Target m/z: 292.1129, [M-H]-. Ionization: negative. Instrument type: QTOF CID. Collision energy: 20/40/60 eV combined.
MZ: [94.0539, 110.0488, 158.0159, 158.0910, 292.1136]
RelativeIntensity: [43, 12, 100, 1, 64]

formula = C14H19N3O2S
name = N-(3-ethylphenyl)-N,3,5-trimethyl-1H-pyrazole-4-sulfonamide
smiles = CCc1cccc(N(C)S(=O)(=O)c2c(C)n[nH]c2C)c1
